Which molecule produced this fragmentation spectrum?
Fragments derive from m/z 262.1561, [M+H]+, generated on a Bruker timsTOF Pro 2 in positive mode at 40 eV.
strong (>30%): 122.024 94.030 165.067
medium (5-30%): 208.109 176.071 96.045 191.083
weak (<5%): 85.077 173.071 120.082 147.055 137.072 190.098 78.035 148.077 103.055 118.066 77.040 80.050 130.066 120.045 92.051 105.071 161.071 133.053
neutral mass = 261.1477
formula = C14H19N3O2
rdbe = 7
smiles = O=C(c1ccnc(OC2CCC2)c1)N1CCNCC1
